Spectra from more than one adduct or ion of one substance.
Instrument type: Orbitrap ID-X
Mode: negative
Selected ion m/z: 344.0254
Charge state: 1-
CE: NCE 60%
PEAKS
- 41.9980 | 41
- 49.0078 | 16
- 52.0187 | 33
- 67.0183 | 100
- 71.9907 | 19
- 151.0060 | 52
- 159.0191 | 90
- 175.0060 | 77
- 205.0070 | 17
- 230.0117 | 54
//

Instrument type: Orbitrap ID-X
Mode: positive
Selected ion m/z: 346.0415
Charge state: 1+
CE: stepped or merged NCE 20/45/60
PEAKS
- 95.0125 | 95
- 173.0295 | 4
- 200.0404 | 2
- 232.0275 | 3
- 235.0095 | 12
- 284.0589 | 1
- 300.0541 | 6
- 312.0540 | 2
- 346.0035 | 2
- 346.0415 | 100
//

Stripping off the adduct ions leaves 345.0327 from 344.0254 as [M-H]-; 345.0342 from 346.0415 as [M+H]+.
- Candidate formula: C16H12ClN3O2S
- Identify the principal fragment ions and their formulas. from the [M+H]+ precursor, 300.0541 C15H11ClN3O2+; 235.0095 C11H8ClN2S+; 95.0125 C5H3O2+
- Report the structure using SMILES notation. O=C(Nc1c2c(nn1-c1cccc(Cl)c1)CSC2)c1ccco1
